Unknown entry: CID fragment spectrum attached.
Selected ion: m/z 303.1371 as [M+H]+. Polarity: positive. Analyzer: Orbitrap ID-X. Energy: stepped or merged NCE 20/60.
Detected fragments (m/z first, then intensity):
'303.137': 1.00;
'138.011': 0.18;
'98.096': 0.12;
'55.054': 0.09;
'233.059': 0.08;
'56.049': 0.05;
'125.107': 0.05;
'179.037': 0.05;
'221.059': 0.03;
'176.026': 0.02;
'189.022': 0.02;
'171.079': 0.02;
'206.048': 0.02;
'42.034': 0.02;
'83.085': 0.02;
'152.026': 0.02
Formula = C16H19ClN4
Smiles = Cc1nnc(-c2cccc(Cl)c2)nc1N1CCC(C)CC1
